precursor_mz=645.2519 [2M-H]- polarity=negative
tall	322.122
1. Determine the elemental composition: C17H22ClNO3
2. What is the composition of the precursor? C34H43Cl2N2O6-
3. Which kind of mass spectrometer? Bruker timsTOF Pro 2
4. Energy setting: stepped 20/40/60 eV
5. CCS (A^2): 256.0
